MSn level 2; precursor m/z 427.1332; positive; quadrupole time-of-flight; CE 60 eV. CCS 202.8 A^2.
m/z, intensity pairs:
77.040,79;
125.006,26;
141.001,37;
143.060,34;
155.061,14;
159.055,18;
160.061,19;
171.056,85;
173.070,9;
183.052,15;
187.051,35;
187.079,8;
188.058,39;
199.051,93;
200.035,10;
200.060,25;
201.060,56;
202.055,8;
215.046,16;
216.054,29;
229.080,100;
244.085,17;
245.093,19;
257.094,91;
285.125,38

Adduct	[M+H]+
Neutral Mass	426.1249
Diagnostic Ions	77.040 = phenyl
Formula	C22H22N2O5S
Smiles	O=c1ccc(-c2ccc3c(c2)OCCCO3)nn1CCCS(=O)(=O)c1ccccc1
